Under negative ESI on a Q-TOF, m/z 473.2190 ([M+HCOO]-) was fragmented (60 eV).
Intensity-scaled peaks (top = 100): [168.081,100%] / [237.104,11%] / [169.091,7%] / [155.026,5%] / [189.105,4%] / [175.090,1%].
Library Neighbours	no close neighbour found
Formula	C26H28N4O2
Fragments	237.104 C15H13N2O-; 169.091 C12H11N-; 168.081 C12H10N-
Rdbe	15
Groups	amide; tertiary amine; benzene ring; pyridine; piperazine
Smiles	Cc1nc(-c2ccccc2)ccc1C(=O)N1CCN(CC(=O)NCc2ccccc2)CC1
